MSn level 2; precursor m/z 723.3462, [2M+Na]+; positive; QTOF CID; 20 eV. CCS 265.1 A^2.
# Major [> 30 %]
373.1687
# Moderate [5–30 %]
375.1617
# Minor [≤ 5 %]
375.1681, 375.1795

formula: C17H26N4O2S
rdbe: 7
